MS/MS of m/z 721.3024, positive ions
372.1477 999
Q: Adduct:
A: [2M+Na]+
Q: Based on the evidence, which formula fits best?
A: C16H23N5O2S
Q: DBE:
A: 8
Q: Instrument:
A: Bruker timsTOF Pro 2
Q: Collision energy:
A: 20 eV
Q: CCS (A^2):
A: 271.8
